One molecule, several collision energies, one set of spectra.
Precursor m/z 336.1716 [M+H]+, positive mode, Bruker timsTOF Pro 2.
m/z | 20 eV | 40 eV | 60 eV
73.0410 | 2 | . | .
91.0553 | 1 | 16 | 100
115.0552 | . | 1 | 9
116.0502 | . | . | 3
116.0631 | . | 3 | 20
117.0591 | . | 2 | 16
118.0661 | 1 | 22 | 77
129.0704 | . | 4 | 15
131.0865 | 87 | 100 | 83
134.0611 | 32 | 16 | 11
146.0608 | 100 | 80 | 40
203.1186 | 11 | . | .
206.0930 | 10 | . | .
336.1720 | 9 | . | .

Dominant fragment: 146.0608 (C9H8NO+) at low energy, 91.0553 (C7H7+) at high energy.
Question: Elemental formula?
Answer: C20H21N3O2
Question: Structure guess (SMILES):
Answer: O=C1Cc2cc(CNC(=O)NC3CCCc4ccccc43)ccc2N1
